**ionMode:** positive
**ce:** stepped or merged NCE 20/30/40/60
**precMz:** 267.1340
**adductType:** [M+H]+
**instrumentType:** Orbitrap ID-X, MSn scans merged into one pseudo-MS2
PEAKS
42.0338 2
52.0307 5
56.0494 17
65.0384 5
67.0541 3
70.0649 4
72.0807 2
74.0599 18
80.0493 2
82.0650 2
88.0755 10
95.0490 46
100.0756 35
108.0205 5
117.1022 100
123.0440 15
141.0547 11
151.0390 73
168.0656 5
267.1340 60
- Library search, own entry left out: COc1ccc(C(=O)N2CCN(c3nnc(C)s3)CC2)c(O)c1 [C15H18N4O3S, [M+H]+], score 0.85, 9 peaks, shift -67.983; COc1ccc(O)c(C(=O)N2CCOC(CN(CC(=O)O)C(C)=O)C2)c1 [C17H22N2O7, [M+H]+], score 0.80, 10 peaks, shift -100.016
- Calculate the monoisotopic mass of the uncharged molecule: 266.1267
- Empirical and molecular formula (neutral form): C13H18N2O4
- Fragmentation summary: 151.0390 C8H7O3+, 117.1022 C5H13N2O+, 100.0756 C5H10NO+, 95.0490 C6H7O+, 74.0599 C3H8NO+
- Predicted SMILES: COc1ccc(O)c(C(=O)NCC2CNCCO2)c1
